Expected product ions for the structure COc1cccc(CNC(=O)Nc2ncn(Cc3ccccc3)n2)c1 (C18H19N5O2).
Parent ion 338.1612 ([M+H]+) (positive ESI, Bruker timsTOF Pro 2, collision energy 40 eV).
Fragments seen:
>30%: 91.054 [C7H7+],121.065 [C8H9O+]
5-30%: 77.039 [C6H5+]
<5%: 106.041
